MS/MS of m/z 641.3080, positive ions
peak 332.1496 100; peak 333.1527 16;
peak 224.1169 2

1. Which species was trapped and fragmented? [2M+Na]+
2. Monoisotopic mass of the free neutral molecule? 309.1590
3. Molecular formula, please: C17H19N5O
4. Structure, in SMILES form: n1cccn1CC(=O)Nc1nc2ccccc2n1C1CCCC1
5. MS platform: Bruker timsTOF Pro 2
6. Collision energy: stepped 20/40/60 eV
7. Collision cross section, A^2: 251.7
